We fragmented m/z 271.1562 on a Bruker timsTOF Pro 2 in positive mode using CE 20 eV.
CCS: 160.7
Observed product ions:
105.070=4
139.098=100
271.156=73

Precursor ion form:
[M+H]+
Molecular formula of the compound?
C15H18N4O
Resolved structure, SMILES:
Cc1ccc(CC(=O)Nc2nnc(C)n2C2CC2)cc1
